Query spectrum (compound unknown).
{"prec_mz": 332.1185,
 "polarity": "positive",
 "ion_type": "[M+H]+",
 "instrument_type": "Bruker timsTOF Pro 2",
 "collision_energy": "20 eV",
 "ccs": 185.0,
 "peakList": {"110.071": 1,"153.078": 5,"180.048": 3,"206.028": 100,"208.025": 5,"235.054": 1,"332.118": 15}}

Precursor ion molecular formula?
C15H18N5O2S+
Suggest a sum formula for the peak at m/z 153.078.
C6H9N4O+
Neutral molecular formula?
C15H17N5O2S
Count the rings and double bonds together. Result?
10
What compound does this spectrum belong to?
N-[(4-ethyl-4H-1,2,4-triazol-3-yl)methyl]-4-methyl-2-(5-methylfuran-2-yl)-1,3-thiazole-5-carboxamide
Best-matching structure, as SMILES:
CCn1cnnc1CNC(=O)c1sc(-c2ccc(C)o2)nc1C
